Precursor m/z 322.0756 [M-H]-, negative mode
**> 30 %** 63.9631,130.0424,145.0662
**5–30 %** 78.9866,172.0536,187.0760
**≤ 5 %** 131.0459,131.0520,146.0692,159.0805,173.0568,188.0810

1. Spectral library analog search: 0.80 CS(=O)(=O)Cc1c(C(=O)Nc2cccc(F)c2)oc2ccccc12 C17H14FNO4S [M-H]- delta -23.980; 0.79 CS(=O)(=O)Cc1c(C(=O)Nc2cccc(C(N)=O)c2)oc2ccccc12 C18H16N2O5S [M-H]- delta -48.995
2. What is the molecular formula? C15H17NO5S
3. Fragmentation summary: 187.0760 C12H11O2-, 172.0536 C11H8O2-, 145.0662 C10H9O-, 130.0424 C9H6O-, 78.9866 CH3O2S-, 63.9631 O2S-
4. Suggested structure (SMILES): CCc1ccc2occ(C(=O)NC3CS(=O)(=O)CC3O)c2c1
5. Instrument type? Bruker timsTOF Pro 2
6. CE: 60 eV
7. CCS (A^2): 174.2
